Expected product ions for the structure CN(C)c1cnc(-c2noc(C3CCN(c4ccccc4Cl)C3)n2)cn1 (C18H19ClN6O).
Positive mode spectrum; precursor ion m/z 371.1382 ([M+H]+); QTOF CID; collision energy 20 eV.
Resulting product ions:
- Abundant (over 30%): 164.0937 [C7H10N5+], 180.0580 [C10H11ClN+], 208.0529, 371.1386 [C18H20ClN6O+]
- Less abundant (5 to 30%): 206.0376
- Low abundance (up to 5%): 140.0270 [C7H7ClN+], 178.0426 [C10H9ClN+], 192.0881 [C8H10N5O+]
